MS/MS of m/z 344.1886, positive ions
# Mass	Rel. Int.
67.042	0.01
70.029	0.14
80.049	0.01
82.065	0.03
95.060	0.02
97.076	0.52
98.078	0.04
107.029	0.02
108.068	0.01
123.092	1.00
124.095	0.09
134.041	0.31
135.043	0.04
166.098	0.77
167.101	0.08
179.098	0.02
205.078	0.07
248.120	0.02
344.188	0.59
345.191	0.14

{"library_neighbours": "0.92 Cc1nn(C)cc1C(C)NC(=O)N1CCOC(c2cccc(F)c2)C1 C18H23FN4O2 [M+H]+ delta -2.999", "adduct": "[M+H]+", "formula": "C18H22FN5O", "fragments": "205.078 C11H10FN2O+, 166.098 C8H12N3O+, 134.041 C8H5FN+, 123.092 C7H11N2+, 97.076 C5H9N2+, 70.029 C3H4NO+", "smiles": "CCN(Cc1ccc(C#N)cc1F)C(=O)NC(C)c1cnn(C)c1C", "instrument": "Bruker timsTOF Pro 2", "collision_energy": "20/40/60 eV combined", "ccs": "179.4"}
